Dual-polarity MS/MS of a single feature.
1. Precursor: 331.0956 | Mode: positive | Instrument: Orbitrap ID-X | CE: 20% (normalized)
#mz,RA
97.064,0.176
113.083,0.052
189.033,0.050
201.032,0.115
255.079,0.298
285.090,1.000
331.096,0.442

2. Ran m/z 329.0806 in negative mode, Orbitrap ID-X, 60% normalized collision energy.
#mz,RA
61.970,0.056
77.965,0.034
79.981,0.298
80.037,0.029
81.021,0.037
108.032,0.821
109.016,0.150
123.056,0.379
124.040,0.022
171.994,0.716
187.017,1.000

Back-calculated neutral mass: 330.0883 from 331.0956 as [M+H]+, 330.0879 from 329.0806 as [M-H]-.
Q: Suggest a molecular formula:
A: C13H18N2O6S
Q: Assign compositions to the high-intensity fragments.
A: from the [M-H]- precursor, 187.017 C6H7N2O3S-; 171.994 C5H4N2O3S-; 109.016 C5H3NO2-; 79.981 H2NO2S-; 61.970 NOS-
Q: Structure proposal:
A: COc1cncc(S(=O)(=O)NCC2(C(=O)O)CCOCC2)c1
